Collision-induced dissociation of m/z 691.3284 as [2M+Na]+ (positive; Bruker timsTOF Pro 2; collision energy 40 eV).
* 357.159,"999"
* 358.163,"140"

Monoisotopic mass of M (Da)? 334.1693. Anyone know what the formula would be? C18H23FN2O3. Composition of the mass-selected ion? C36H46F2N4NaO6+.
